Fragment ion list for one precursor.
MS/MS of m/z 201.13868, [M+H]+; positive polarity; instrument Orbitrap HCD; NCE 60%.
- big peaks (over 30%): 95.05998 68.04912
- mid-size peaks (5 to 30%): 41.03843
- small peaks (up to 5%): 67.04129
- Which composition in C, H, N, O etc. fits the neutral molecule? C13H16N2
- What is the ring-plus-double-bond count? 7
- So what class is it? Benzene and substituted derivatives / Xylenes
- Canonical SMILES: CC(c1cnc[nH]1)c1cccc(C)c1C
- Identity: 4-[(1S)-1-(2,3-dimethylphenyl)ethyl]-1H-imidazole
